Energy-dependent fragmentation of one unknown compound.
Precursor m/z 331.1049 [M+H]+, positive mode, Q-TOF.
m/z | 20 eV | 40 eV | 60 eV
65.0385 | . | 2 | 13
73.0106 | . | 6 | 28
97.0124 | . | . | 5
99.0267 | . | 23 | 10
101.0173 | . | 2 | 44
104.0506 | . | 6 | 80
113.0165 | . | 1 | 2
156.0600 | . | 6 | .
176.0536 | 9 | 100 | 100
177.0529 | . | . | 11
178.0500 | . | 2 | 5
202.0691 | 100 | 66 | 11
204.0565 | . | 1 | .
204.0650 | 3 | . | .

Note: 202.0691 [C12H12NS+] is the top peak at low CE, replaced by 176.0536 [C10H10NS+] once the energy is high.
{"fragments": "202.0691 C12H12NS+; 176.0536 C10H10NS+; 101.0173 C3H5N2S+", "formula": "C16H18N4S2", "smiles": "Cc1nnc(CNC(C)c2sc(-c3ccccc3)nc2C)s1"}
